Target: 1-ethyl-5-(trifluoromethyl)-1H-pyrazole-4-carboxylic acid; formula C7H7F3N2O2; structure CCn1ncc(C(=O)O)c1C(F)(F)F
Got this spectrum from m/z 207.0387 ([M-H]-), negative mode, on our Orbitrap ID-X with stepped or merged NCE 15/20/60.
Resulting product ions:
strong (>30%): 163.048 [C6H6F3N2-]
medium (5-30%): 135.017 [C4H2F3N2-] 106.003 207.038 [C7H6F3N2O2-]
weak (<5%): 68.995 [CF3-] 123.036 [C6H4FN2-] 92.995 85.997
